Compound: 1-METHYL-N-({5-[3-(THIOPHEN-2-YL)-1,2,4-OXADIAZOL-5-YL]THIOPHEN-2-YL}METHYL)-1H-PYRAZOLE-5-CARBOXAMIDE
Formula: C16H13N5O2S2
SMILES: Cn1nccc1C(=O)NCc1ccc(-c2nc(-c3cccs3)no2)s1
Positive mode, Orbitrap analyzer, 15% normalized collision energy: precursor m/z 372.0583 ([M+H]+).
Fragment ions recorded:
strong (>30%): 110.9897
medium (5-30%): 138.0661 246.9991 234.9993
weak (<5%): 372.0576 262.0640 108.0555 137.0167
